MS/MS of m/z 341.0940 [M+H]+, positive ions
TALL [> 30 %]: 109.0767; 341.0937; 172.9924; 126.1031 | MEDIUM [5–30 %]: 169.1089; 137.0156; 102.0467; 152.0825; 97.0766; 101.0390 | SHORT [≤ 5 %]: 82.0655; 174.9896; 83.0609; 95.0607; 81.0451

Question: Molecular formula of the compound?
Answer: C15H18Cl2N4O
Question: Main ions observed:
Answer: 172.9924 C8H7Cl2+; 169.1089 C7H13N4O+; 152.0825 C7H10N3O+; 137.0156 C8H6Cl+; 126.1031 C6H12N3+; 109.0767 C6H9N2+; 102.0467 C8H6+; 97.0766 C5H9N2+
Question: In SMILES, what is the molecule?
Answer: CC(NC(=O)NCCc1ccnn1C)c1ccc(Cl)c(Cl)c1
Question: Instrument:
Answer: Bruker timsTOF Pro 2
Question: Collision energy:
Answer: 20/40/60 eV combined
Question: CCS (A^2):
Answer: 166.9
